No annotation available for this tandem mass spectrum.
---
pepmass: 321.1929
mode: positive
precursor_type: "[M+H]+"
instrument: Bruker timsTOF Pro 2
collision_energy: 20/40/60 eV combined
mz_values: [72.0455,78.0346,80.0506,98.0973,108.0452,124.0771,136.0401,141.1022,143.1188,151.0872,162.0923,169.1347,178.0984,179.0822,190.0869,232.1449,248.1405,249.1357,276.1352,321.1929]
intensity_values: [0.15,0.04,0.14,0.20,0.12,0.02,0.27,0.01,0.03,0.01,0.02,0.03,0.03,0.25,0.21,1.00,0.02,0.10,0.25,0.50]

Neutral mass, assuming [M+H]+: 321.1929 - 1.0073 = 320.1856 Da.
There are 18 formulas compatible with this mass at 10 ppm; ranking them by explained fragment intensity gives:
C16H24N4O3 +2.4 ppm, 100%
C9H21FN10O2 +7.3 ppm, 81%
C10H25N8O2P +5.7 ppm, 80%
C14H29N2O4P -2.7 ppm, 68%
Record: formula C16H24N4O3; mass accuracy +2.4 ppm; RDBE 7; chosen by fragment support.
MS2 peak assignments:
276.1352 C14H18N3O3+, loss of dimethylamine or ethylamine (C2H7N)
232.1449 C13H18N3O+, loss of C3H7NO2
190.0869 C11H12NO2+, loss of C5H13N3O
179.0822 C9H11N2O2+, loss of C7H14N2O
136.0401 C7H6NO2+, loss of C9H19N3O
Fragment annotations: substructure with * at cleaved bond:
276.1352 *C(=O)N1CCN(C(=O)c2ccn(C)c(=O)c2)C(C)(C)C1
179.0822 *CCN(*)C(=O)c1ccn(C)c(=O)c1
136.0401 *C(=O)c1ccn(C)c(=O)c1
Identified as CN(C)C(=O)N1CCN(C(=O)c2ccn(C)c(=O)c2)C(C)(C)C1 (molecular formula C16H24N4O3).
